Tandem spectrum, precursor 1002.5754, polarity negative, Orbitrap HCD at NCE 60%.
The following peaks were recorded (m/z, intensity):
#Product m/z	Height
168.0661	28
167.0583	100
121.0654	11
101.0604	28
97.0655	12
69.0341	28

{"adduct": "[M+HCOO]-", "neutral_mass": "957.5814", "formula": "C53H83NO14", "precursor_ion": "C54H84NO16-", "smiles": "COC1CC2CCC(C)C(O)(O2)C(=O)C(=O)N2CCCCC2C(=O)OC(C(C)CC2CCC(OCCO)C(OC)C2)CC(=O)C(C)C=C(C)C(O)C(OC)C(=O)C(C)CC(C)C=CC=CC=C1C", "name": "001, RAD"}
